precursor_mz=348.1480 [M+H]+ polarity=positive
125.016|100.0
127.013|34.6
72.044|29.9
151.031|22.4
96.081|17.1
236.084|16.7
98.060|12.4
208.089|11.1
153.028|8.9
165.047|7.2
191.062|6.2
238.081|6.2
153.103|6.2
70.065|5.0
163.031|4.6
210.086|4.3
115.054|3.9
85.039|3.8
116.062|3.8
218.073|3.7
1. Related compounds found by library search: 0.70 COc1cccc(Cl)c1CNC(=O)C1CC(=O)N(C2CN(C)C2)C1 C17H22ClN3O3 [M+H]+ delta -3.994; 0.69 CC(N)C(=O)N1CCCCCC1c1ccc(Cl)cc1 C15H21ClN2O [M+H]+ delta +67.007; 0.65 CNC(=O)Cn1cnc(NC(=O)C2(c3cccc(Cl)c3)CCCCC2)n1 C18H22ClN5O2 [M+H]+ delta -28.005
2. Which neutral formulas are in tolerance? C18H22ClN3O2 (+1.9 ppm), C11H25NO11 (-5.9 ppm), C12H22F4N3O2P (+6.2 ppm), C14H28Cl2FNO3 (-6.6 ppm), C9H23F2N7OS2 (+9.7 ppm); 66 CHNOPSFCl formulas within 10 ppm
3. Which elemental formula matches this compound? C18H22ClN3O2
4. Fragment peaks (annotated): 236.084 C13H15ClNO+; 208.089 C12H15ClN+; 165.047 C10H10Cl+; 151.031 C9H8Cl+; 125.016 C7H6Cl+; 98.060 C5H8NO+; 96.081 C6H10N+; 72.044 C3H6NO+
5. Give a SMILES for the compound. c1(C)onc(C)c1NC(=O)N1CCCCCC1c1ccc(Cl)cc1
6. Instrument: Bruker timsTOF Pro 2
7. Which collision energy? 40 eV
8. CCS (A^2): 180.9
